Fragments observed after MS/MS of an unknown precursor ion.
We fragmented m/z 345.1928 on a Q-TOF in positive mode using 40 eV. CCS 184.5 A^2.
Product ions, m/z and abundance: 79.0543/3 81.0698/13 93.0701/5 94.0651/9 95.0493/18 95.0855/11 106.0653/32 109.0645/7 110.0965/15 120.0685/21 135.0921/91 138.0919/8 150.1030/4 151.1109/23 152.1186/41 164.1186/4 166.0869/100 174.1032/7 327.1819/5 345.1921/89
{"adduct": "[M+H]+", "formula": "C18H24N4O3", "smiles": "CN(C)c1cc(CNC(=O)CN2C(=O)C3CCCCC3C2=O)ccn1"}
